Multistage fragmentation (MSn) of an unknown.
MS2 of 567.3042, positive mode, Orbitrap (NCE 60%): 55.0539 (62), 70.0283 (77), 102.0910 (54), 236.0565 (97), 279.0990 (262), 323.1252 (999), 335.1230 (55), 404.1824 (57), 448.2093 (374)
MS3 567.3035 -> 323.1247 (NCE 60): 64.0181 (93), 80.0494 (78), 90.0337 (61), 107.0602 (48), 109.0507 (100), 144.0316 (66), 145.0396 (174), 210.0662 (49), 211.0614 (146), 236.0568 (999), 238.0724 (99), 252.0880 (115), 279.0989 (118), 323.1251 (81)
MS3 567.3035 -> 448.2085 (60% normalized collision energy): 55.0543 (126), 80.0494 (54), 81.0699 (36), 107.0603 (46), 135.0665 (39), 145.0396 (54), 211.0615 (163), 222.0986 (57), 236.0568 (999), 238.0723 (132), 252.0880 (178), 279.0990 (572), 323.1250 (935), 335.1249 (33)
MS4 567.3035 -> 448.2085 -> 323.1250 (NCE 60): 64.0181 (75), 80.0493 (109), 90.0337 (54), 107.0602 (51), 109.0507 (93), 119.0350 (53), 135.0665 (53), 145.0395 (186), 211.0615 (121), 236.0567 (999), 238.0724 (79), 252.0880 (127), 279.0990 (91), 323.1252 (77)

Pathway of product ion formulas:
C28H39N8O5+ -(C12H24N2O3)-> C16H15N6O2+
C28H39N8O5+ -(C5H13NO2)-> C23H26N7O3+ -(C7H11NO)-> C16H15N6O2+
Adduct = [M+H]+
Formula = C28H38N8O5
Name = HDACs/mTOR Inhibitor 1
Smiles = CC1CN(C(=O)Nc2ccc(-c3nc(N4CCOCC4)c4cnn(CCCCCCC(=O)NO)c4n3)cc2)CCO1
